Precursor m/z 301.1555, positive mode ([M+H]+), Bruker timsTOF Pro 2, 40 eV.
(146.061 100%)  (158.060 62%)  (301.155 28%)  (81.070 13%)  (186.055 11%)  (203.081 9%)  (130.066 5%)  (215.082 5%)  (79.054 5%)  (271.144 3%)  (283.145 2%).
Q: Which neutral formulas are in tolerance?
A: C17H20N2O3 (+2.8 ppm), C11H22F2N2O5 (-4.8 ppm), C12H26FO5P (-6.5 ppm); 31 CHNOPSFCl formulas within 10 ppm
Q: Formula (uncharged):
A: C17H20N2O3
Q: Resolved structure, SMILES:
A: O=C(Cn1ccc(=O)c2ccccc21)NCCC1CCCO1
